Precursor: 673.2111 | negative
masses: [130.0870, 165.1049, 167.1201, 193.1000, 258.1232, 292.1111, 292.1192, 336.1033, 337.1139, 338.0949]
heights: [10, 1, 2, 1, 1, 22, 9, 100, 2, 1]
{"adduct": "[2M-H]-", "neutral_mass": "337.1096", "formula": "C15H19N3O4S", "precursor_ion": "C30H37N6O8S2-", "fragments": "130.0870 C6H12NO2-", "groups": "carboxylic acid, amide, thiophene", "smiles": "CC(C)(C)C(NC(=O)CCc1nnc(-c2ccsc2)o1)C(=O)O", "instrument": "Bruker timsTOF Pro 2", "collision_energy": "40 eV", "ccs": "245.0"}
